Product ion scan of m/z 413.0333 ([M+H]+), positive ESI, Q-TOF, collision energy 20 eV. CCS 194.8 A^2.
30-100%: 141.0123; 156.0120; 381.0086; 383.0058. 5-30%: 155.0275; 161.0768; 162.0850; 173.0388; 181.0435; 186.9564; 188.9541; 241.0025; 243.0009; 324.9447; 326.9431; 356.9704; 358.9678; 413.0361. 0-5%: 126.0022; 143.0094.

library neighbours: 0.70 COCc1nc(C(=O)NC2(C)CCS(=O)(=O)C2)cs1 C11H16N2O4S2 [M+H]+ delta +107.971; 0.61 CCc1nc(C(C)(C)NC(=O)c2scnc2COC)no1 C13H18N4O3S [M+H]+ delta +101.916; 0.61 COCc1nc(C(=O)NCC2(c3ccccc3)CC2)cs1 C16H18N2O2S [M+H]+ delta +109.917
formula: C17H18BrFN2O2S
fragments: 381.0086 C16H15BrFN2OS+, 156.0120 C6H6NO2S+, 141.0123 C5H5N2OS+
smiles: COCc1ncsc1C(=O)NC(CC1CC1)c1cc(F)cc(Br)c1
